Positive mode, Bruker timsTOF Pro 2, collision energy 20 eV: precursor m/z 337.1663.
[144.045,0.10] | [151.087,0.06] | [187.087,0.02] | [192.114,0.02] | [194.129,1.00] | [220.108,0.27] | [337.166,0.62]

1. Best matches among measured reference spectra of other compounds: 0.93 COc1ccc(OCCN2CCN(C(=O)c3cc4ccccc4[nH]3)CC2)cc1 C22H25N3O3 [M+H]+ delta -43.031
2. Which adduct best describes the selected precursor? [M+H]+
3. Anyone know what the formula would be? C19H20N4O2
4. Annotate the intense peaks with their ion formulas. 220.108 C11H14N3O2+; 194.129 C10H16N3O+; 151.087 C8H11N2O+; 144.045 C9H6NO+
5. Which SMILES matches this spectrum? COc1cccnc1N1CCN(C(=O)c2cc3ccccc3[nH]2)CC1
